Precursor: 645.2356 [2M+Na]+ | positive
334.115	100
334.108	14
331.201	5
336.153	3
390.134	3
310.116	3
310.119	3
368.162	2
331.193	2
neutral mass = 311.1245
formula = C15H16F3N3O
instrument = Bruker timsTOF Pro 2
collision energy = 20 eV
ccs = 245.9
